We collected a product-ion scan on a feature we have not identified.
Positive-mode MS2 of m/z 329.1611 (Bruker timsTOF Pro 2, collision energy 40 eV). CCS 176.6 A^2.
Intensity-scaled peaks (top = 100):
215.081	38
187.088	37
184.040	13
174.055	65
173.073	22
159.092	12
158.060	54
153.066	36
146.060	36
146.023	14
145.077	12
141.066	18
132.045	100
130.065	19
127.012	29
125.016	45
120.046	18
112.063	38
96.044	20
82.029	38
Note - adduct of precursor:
[M+H]+
Monoisotopic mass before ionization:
328.1535
Which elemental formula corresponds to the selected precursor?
C17H21N4O3+
Exercise: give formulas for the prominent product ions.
158.060 C10H8NO+; 132.045 C8H6NO+; 112.063 C5H8N2O+
The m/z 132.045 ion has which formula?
C8H6NO+
Which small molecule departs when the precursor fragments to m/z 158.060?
C7H13N3O2
Anyone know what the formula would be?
C17H20N4O3
Total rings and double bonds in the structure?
10
What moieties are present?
amide, aniline nitrogen, benzene ring, pyrimidine
Proposed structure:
Cn1c(CNc2ccccc2C(=O)NC2CC2)cc(=O)n(C)c1=O
